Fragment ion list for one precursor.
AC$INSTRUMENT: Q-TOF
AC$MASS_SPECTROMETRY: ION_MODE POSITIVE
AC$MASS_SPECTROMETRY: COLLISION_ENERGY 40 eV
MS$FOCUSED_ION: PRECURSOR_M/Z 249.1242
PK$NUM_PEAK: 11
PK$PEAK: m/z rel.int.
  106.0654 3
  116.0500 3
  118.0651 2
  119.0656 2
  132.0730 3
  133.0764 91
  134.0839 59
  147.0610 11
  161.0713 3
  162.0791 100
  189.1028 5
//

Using [M+H]+, the arithmetic 249.1242 - 1.0073 gives 248.1169 Da for M.
Mass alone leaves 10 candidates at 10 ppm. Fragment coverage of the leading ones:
C13H16N2O3 +3.3 ppm, 94%
C11H13FN6 -6.6 ppm, 60%
C7H17N6O2P +7.5 ppm, 72%
Going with C13H16N2O3 here - most fragments fit it, +3.3 ppm off, RDBE 7.
Fragment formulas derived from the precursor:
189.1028 C11H13N2O+, loss of C2H4O2
162.0791 C9H10N2O+, loss of C4H7O2
134.0839 C8H10N2+, loss of C5H7O3
133.0764 C8H9N2+, loss of C5H8O3
116.0500 C8H6N+, loss of C5H11NO3
Structure: c1cc2c(cc1NC(C)C(=O)OC)CC(=O)N2C (C13H16N2O3).
